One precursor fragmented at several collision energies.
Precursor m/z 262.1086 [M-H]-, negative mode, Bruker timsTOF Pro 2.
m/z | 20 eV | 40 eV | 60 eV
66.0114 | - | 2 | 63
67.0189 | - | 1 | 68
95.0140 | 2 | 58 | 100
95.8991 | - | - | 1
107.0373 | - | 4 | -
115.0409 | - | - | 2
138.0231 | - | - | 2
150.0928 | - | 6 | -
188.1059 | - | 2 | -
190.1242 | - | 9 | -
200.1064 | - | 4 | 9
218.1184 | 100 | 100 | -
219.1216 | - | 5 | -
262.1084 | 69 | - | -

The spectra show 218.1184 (C13H16NO2-) as the strongest signal at low energy, with 95.0140 (C5H3O2-) taking its place at high energy.
Molecular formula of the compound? C14H17NO4
Inferred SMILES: O=C(O)C1CC2CCCCC2N1C(=O)c1ccco1
